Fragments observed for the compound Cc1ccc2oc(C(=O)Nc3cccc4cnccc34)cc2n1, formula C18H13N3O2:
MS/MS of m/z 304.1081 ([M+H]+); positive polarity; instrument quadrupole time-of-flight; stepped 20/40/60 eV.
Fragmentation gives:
116.0499	68	C8H6N+
117.0575	331	C8H7N+
134.0603	163	C8H8NO+
144.0683	183	C9H8N2+
146.0605	124
160.0392	50	C9H6NO2+
171.0556	420	C10H7N2O+
304.1086	999	C18H14N3O2+
Collision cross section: 179.1
